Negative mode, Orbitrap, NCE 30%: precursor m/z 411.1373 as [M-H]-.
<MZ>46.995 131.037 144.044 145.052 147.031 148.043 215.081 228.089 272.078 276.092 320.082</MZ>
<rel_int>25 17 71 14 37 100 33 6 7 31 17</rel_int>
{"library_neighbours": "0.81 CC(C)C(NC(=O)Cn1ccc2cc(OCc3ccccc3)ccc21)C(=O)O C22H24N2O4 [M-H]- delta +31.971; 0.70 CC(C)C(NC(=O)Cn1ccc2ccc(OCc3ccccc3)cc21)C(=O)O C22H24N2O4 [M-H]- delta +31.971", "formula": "C22H24N2O4S", "fragments": "215.081 C12H11N2O2-; 148.043 C5H10NO2S-; 144.044 C9H6NO-", "smiles": "CSCCC(NC(=O)Cn1ccc2cc(OCc3ccccc3)ccc21)C(=O)O"}
